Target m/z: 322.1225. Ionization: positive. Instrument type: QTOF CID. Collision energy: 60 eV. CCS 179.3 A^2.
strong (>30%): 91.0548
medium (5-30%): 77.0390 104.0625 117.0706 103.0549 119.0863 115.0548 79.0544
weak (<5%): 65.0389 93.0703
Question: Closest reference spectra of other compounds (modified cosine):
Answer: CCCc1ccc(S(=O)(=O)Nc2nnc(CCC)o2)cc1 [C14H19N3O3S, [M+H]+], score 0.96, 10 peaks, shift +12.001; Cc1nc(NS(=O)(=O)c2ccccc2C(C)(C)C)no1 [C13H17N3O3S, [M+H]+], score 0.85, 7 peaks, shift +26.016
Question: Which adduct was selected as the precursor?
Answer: [M+H]+
Question: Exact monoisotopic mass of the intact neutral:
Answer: 321.1147
Question: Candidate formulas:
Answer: C15H16F5NO (+0.1 ppm), C15H19N3O3S (+1.6 ppm), C7H15F4N7O3 (-6.3 ppm), C15H19F4NS (-6.9 ppm); 51 CHNOPSFCl formulas within 10 ppm
Question: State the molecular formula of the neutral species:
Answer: C15H19N3O3S
Question: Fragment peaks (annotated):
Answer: 119.0863 C9H11+; 117.0706 C9H9+; 104.0625 C8H8+; 103.0549 C8H7+; 91.0548 C7H7+; 79.0544 C6H7+; 77.0390 C6H5+
Question: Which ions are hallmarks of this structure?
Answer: 91.0548 = benzyl/tropylium; 77.0390 = phenyl
Question: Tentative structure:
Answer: CC(C)c1cccc(S(=O)(=O)NCc2nc(C3CC3)no2)c1
